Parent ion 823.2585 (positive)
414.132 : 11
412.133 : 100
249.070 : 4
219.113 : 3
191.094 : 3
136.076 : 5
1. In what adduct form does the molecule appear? [2M+H]+
2. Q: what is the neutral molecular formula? C21H21N3O4S
3. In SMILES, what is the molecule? COc1ccccc1N1CCC(N(C)S(=O)(=O)c2cccc3cnccc23)C1=O
4. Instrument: Bruker timsTOF Pro 2
5. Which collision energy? stepped 20/40/60 eV
6. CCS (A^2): 278.5
